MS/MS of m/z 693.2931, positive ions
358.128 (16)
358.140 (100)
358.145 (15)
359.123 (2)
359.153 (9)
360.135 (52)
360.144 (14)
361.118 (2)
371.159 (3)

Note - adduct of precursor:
[2M+Na]+
State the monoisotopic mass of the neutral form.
335.1513
Neutral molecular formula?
C16H22ClN5O
Rings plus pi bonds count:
8
MS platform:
Bruker timsTOF Pro 2
Collision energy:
20 eV
CCS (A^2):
250.2
